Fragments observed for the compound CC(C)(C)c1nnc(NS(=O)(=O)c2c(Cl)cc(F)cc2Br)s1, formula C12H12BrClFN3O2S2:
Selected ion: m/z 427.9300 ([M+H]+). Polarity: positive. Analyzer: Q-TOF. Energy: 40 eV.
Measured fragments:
69.0699 : 2,
82.0657 : 4,
98.0847 : 14,
101.0432 : 3,
115.0189 : 3,
142.0437 : 39 "C5H8N3S+",
157.0673 : 100,
206.9013 : 4 "C6H2BrClF+",
222.8914 : 3,
222.8957 : 4
Ion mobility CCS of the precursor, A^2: 179.8
